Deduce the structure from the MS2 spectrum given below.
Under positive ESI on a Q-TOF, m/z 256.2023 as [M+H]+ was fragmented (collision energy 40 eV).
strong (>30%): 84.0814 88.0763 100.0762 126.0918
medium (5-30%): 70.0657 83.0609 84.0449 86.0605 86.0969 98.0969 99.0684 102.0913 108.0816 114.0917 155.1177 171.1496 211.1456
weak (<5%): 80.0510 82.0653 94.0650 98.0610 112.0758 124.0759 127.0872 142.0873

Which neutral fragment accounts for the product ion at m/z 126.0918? C6H14N2O
Is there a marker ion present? 100.0762 = methylene-morpholinium
Elemental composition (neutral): C13H25N3O2
double_bond_equivalents: 3
Structure, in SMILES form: C=CCNC(=O)C(C)N1CCOC(CN(C)C)C1
